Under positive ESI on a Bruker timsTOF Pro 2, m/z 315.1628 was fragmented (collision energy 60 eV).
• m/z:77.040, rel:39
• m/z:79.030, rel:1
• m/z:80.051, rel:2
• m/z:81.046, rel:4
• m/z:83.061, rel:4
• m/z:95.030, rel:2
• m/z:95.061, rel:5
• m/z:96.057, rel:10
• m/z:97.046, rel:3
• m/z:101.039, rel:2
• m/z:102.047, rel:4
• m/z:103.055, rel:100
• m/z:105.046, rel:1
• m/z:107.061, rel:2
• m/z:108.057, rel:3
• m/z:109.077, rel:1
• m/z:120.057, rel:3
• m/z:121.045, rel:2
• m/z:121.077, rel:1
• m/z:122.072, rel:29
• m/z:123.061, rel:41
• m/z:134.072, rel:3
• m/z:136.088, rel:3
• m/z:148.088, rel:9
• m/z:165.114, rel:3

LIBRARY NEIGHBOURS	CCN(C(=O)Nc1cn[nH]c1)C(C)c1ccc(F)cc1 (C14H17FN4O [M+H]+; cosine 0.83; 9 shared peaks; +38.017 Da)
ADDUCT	[M+H]+
NEUTRAL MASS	314.1543
FORMULA	C17H19FN4O
FRAGMENTS	123.061 C8H8F+; 97.046 C6H6F+; 83.061 C4H7N2+
SMILES	CC(C(=O)N1CCN(c2cccnn2)CC1)c1ccccc1F
